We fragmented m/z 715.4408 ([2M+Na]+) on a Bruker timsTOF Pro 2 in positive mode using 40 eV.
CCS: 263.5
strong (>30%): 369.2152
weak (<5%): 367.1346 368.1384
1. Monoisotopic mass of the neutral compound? 346.2256
2. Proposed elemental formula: C20H30N2O3
3. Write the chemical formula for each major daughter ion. 369.2152 C20H30N2NaO3+
